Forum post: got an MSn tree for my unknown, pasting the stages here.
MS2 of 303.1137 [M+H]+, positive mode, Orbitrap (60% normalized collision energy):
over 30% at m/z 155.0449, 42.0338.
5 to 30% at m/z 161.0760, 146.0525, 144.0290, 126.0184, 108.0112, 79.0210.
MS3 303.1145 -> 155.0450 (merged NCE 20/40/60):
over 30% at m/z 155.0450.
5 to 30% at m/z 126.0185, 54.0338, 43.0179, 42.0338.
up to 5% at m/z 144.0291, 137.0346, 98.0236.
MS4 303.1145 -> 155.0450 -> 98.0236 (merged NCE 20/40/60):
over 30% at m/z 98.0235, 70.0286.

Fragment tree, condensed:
C16H16FN2O3+ -(C10H9F)-> C6H7N2O3+ -(C2H3NO)-> C4H4NO2+
1. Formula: C16H15FN2O3
2. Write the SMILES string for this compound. O=C(O)c1coc(CN2CC=C(c3ccc(F)cc3)CC2)n1
